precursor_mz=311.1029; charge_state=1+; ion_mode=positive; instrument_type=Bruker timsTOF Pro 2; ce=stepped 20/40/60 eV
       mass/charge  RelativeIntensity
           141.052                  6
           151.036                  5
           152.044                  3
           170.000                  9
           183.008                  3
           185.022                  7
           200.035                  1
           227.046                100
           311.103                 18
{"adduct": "[M+H]+", "formula": "C15H16F2N2OS", "groups": "amide, benzene ring, thiazole, aryl fluoride", "smiles": "CCC(C)C(=O)Nc1nc(-c2ccc(F)c(F)c2)c(C)s1"}
